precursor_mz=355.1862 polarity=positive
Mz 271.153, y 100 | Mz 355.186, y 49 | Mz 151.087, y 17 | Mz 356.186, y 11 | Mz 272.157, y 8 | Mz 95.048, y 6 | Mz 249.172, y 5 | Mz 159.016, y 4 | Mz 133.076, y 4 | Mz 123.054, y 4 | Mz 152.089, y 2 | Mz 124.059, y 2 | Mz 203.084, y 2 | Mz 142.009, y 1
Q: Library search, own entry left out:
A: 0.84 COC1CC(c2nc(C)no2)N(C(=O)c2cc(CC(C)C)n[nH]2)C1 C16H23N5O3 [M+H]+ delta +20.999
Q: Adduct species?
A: [M+Na]+
Q: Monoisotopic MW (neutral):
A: 332.1961
Q: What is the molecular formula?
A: C16H24N6O2
Q: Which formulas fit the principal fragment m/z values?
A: 271.153 C13H20N4NaO+; 249.172 C13H21N4O+; 159.016 C6H4N2NaO2+; 151.087 C8H11N2O+; 133.076 C8H9N2+; 123.054 C4H8N2NaO+
Q: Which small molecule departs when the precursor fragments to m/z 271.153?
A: C3H4N2O
Q: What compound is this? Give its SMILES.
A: Cc1noc(C2CN(C(=O)c3cn(C)nc3C(C)C)CCN2C)n1
Q: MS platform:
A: Bruker timsTOF Pro 2
Q: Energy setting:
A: 20/40/60 eV combined
Q: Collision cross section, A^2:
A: 184.5
